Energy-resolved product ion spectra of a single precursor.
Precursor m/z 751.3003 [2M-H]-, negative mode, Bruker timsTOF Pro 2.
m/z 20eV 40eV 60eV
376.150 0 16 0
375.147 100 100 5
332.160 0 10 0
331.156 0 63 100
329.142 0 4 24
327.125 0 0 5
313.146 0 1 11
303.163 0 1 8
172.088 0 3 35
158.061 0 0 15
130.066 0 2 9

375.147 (C21H19N4O3-) dominates at low energy and 331.156 (C20H19N4O-) at high energy.
What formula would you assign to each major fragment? 375.147 C21H19N4O3-; 331.156 C20H19N4O-; 329.142 C20H17N4O-; 313.146 C20H17N4-; 172.088 C10H10N3-; 158.061 C10H8NO-. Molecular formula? C21H20N4O3. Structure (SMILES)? Cc1nc(C)n(-c2ccc(C(=O)N3Cc4ccccc4CC3C(=O)O)cc2)n1.
